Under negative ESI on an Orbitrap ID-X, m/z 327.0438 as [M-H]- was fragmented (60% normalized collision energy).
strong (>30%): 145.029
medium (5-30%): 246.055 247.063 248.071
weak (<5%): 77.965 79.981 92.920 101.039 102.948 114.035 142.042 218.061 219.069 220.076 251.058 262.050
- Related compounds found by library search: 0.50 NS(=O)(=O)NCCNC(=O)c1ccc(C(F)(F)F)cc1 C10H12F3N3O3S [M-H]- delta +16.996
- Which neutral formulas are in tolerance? C16H12N2O4S (-2.1 ppm), C16H15ClF2OS (+3.2 ppm), C11H15F3N2O2S2 (-5.0 ppm); 52 CHNOPSFCl formulas within 5 ppm
- Give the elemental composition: C16H12N2O4S
- Proposed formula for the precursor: C16H11N2O4S-
- Degrees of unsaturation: 12
- Structure, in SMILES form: NS(=O)(=O)c1ccc(NC2=CC(=O)c3ccccc3C2=O)cc1
